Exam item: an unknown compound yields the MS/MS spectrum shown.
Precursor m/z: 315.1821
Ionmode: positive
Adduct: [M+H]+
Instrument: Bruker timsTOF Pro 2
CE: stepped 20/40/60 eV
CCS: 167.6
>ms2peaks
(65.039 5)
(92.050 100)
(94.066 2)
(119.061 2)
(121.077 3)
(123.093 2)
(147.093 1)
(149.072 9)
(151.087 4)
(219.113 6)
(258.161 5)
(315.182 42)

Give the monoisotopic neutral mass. 314.1743. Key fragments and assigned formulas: 219.113 C12H15N2O2+; 151.087 C8H11N2O+; 149.072 C8H9N2O+; 92.050 C6H6N+; 65.039 C5H5+. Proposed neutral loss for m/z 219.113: C5H8N2. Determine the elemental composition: C17H22N4O2. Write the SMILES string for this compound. CCn1nccc1C1OCCC1C(=O)N(C)Cc1cccnc1.
